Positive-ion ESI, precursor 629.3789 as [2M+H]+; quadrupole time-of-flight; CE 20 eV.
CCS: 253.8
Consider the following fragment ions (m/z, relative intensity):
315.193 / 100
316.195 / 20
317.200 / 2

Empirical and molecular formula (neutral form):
C16H22N6O
Precursor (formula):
C32H45N12O2+
